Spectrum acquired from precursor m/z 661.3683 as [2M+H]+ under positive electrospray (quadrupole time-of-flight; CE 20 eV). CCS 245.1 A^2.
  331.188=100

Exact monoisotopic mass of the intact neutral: 330.1804
Empirical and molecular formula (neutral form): C16H22N6O2
Determine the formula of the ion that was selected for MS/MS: C32H45N12O4+
